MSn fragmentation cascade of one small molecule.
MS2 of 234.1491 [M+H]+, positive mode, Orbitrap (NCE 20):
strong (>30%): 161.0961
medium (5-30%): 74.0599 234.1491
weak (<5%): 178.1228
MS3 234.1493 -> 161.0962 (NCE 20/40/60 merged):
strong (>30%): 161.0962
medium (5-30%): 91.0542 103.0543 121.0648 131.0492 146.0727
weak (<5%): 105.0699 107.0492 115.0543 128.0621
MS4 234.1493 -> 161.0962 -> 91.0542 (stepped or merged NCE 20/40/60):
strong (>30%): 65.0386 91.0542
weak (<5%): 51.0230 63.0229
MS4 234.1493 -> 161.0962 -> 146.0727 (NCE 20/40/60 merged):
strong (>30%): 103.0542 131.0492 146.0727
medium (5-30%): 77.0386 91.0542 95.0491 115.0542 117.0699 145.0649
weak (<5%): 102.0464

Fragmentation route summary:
C14H20NO2+ -(C3H7NO)-> C11H13O+ -(C4H6O)-> C7H7+
C14H20NO2+ -(C3H7NO)-> C11H13O+ -(CH3)-> C10H10O+
FORMULA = C14H19NO2
NAME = 8-M-PDOT
SMILES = O(C)c1cccc2c1CC(NC(=O)CC)CC2
